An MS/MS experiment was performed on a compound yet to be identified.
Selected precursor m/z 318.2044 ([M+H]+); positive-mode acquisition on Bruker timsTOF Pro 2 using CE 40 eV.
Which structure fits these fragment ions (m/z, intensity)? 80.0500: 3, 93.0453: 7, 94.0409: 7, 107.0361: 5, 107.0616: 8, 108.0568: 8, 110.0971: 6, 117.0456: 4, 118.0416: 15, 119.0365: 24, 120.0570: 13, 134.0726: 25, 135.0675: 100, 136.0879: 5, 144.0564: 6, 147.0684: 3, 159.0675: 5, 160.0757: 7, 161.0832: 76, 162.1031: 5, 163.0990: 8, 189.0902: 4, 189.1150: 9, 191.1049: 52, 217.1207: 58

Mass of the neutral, [M+H]+ basis: 318.2044 - 1.0073 = 317.1971 Da
How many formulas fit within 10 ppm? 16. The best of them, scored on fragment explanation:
C12H24FN7O2 -1.3 ppm, 15%
C17H26F3NO +1.5 ppm, 27%
C15H23N7O +2.3 ppm, 100%
C13H28N5O2P -3.0 ppm, 15%
C14H27N3O5 +6.5 ppm, 26%
No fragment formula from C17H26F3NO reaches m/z 107.0616, yet C15H23N7O explains it as C6H7N2+.
Highest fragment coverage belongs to C15H23N7O, which deviates by +2.3 ppm and has RDBE 8.
My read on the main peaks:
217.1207 C10H13N6+, loss of C5H11NO
191.1049 C8H11N6+, loss of C7H13NO
119.0365 C5H3N4+, loss of C10H21N3O
110.0971 C7H12N+, loss of C8H12N6O
107.0616 C6H7N2+, loss of C9H17N5O
Which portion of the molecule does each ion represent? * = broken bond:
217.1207 *CCN(CC*)c1ncnc2c1nnn2CC
Taken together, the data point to CCn1nnc2c(N3CCN(CC(O)C4CC4)CC3)ncnc21 (C15H23N7O).
